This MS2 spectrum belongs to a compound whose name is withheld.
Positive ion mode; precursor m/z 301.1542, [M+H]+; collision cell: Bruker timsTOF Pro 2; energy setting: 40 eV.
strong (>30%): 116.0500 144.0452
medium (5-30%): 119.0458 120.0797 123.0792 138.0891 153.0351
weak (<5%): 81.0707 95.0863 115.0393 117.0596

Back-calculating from [M+H]+, 301.1542 - 1.0073 yields a neutral mass of 300.1469 Da.
Mass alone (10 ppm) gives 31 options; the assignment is C17H20N2O3, error -1.6 ppm, RDBE 9.
So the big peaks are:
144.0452 C9H6NO+, loss of C8H15NO2
123.0792 C8H11O+, loss of C9H10N2O2
120.0797 C8H10N+, loss of C9H11NO3
117.0596 C8H7N+, loss of C9H14NO3
116.0500 C8H6N+, loss of C9H15NO3
95.0863 C7H11+, loss of C10H10N2O3
81.0707 C6H9+, loss of C11H12N2O3
Substructures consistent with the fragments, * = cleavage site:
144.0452 *C(=O)c1cccc2[nH]ccc12
117.0596 *c1cccc2[nH]ccc12
116.0500 *c1cccc2[nH]ccc12
The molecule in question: 3-[1-(1H-indole-4-carbonyl)piperidin-3-yl]propanoic acid (C17H20N2O3), SMILES O=C(O)CCC1CCCN(C(=O)c2cccc3[nH]ccc23)C1.
